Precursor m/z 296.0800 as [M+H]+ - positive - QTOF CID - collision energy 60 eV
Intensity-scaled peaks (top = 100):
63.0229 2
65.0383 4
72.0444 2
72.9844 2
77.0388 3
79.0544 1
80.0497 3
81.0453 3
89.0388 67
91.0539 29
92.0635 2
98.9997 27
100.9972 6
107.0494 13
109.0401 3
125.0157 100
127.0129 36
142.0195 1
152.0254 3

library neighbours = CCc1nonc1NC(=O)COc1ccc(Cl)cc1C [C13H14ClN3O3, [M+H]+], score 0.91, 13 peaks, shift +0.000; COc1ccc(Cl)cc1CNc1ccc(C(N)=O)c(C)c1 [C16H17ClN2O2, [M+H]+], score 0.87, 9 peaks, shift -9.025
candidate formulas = C6H13F4N5O2S (+0.4 ppm), C10H17NO7S (+0.5 ppm), C13H14ClN3O3 (+1.2 ppm), C14H9F4N3 (-1.8 ppm), C8H16F3NO5S (+8.8 ppm); 42 CHNOPSFCl formulas within 10 ppm
formula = C13H14ClN3O3
fragments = 125.0157 C7H6Cl+, 107.0494 C7H7O+, 98.9997 C5H4Cl+, 91.0539 C7H7+, 89.0388 C7H5+
diagnostic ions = 125.0157 = chlorobenzyl, 77.0388 = phenyl
groups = amide; benzene ring; aryl chloride
smiles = CCc1nonc1NC(=O)COc1ccc(Cl)c(C)c1
